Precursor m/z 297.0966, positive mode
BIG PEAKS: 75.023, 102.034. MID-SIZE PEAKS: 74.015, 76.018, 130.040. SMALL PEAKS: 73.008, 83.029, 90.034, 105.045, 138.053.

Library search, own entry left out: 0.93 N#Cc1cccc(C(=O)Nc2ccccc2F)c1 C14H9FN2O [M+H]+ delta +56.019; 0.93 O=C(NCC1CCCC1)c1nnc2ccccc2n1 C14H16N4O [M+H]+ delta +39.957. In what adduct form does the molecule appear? [M+H]+. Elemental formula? C13H11F3N4O. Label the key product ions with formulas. 130.040 C7H4N3+, 76.018 C5H2N+. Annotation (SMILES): O=C(c1nnc2ccccc2n1)N1CCCC1C(F)(F)F. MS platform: Bruker timsTOF Pro 2. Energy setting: 60 eV. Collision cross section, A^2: 157.1.
